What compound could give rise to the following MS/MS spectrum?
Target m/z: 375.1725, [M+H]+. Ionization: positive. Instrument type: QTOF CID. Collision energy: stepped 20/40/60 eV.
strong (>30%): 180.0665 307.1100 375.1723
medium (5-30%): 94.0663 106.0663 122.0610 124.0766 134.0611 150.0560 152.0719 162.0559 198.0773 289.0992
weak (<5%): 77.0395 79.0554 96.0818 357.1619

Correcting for [M+H]+, the parent compound comes out at 375.1725 - 1.0073 = 374.1652 Da.
93 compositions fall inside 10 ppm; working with C20H23FN2O4 (+2.8 ppm; RDBE 10).
Going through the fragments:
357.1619 C20H22FN2O3+, loss of water (H2O)
307.1100 C15H16FN2O4+, loss of C5H8
289.0992 C15H14FN2O3+, loss of C5H10O
96.0818 C6H10N+, loss of C14H14FNO4
Here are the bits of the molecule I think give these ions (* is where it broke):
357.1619 *CCC(CC*)c1nc(C(=O)Nc2ccc(OC3CCCC3)c(F)c2)co1
307.1100 *Oc1ccc(NC(=O)c2coc(C3CCOCC3)n2)cc1F
Formula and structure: C20H23FN2O4; O=C(Nc1ccc(OC2CCCC2)c(F)c1)c1coc(C2CCOCC2)n1
